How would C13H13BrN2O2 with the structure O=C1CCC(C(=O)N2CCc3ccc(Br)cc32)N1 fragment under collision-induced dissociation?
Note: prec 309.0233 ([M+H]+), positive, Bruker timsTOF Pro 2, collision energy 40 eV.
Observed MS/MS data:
m/z = 200.988,197.992,119.073,118.063,84.045
relative abundance = 30,419,263,30,1000
Ion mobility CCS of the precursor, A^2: 166.3
